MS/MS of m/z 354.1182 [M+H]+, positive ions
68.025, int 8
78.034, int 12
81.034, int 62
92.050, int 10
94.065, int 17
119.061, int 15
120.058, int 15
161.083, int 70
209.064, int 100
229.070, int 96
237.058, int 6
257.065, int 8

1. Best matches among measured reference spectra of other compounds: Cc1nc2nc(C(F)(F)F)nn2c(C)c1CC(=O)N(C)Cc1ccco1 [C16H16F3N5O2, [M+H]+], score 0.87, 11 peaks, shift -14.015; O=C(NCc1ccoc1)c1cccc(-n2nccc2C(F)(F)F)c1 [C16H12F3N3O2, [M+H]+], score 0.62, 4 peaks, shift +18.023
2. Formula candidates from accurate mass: C15H14F3N5O2 (+2.7 ppm), C17H15N5O4 (-4.2 ppm), C11H21FN5O3PS (+6.4 ppm), C10H23ClF2N3O4P (+7.5 ppm), C8H19F4N7S2 (+8.4 ppm); 84 CHNOPSFCl formulas within 10 ppm
3. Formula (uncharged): C15H14F3N5O2
4. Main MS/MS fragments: 229.070 C9H8F3N4+, 161.083 C8H9N4+, 94.065 C6H8N+, 81.034 C5H5O+, 78.034 C5H4N+
5. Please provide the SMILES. Cc1nc2nc(C(F)(F)F)nn2c(C)c1CC(=O)NCc1ccco1
6. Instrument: Bruker timsTOF Pro 2
7. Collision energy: 60 eV
8. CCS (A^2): 180.8
